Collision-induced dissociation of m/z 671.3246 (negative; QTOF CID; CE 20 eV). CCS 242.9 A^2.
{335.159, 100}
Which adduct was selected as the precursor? [2M-H]-
Suggest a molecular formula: C15H23F3N2O3
